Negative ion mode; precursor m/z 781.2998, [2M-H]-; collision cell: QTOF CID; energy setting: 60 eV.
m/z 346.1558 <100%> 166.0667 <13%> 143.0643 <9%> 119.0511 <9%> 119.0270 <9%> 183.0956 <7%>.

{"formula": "C22H21N3O4", "precursor_ion": "C44H41N6O8-", "fragments": "346.1558 C21H20N3O2-; 119.0511 C8H7O-", "groups": "carboxylic acid, amide, benzene ring, morpholine, pyrazole", "name": "5-(2-methyl-2-phenylmorpholine-4-carbonyl)-1-phenyl-1H-pyrazole-3-carboxylic acid", "smiles": "CC1(c2ccccc2)CN(C(=O)c2cc(C(=O)O)nn2-c2ccccc2)CCO1"}
